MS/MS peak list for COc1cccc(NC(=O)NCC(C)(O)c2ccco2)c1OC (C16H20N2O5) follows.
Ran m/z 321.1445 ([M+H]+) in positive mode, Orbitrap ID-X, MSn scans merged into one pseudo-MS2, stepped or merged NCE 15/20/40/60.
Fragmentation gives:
        mass    Intensity          Ion
--------------------------------------
     51.0229            5        C4H3+
     65.0385            7        C5H5+
     79.0540            7        C6H7+
     81.0333            5       C5H5O+
     83.0489            4       C5H7O+
     93.0572            8       C6H7N+
     94.0649            4       C6H8N+
     96.0443           67      C5H6NO+
     96.0805            6      C6H10N+
    109.0521            7      C6H7NO+
    121.0520           19      C7H7NO+
    124.0392           32     C6H6NO2+
    124.0755           19     C7H10NO+
    139.0626          100     C7H9NO2+
    154.0861           80    C8H12NO2+
    303.1343           32  C16H19N2O4+
